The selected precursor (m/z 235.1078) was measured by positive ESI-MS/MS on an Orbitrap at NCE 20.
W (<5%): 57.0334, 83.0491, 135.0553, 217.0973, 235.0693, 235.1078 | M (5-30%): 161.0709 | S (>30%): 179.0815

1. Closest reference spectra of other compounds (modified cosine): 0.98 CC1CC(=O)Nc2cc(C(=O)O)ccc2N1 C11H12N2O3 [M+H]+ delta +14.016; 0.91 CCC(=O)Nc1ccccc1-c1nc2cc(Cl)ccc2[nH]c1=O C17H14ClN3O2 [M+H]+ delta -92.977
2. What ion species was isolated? [M+H]+
3. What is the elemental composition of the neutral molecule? C12H14N2O3
4. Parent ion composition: C12H15N2O3+
5. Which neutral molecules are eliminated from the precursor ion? H2O (water) to 217.0973
6. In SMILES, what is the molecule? OC(=O)c1ccc2c(c1)NC(=O)C(C)C(C)N2
